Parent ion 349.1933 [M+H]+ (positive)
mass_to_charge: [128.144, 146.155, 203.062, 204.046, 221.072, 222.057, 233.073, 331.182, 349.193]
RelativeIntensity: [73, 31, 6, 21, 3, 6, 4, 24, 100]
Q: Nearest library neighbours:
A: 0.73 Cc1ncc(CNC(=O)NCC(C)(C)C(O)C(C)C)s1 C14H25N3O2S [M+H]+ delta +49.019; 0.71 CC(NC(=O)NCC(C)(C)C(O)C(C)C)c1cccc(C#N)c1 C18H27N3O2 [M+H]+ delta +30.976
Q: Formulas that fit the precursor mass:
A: C14H29ClN6S (-0.8 ppm), C19H25FN2O3 (+3.2 ppm), C16H29ClF4O (+4.9 ppm), C12H28N8S2 (-5.2 ppm); 40 CHNOPSFCl formulas within 10 ppm
Q: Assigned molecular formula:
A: C19H25FN2O3
Q: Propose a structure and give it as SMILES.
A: Cc1cc(F)cc2c(=O)c(C(=O)NCC(CCO)CC(C)C)c[nH]c12
Q: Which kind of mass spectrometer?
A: Bruker timsTOF Pro 2
Q: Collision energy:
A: 20 eV
Q: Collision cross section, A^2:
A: 187.0
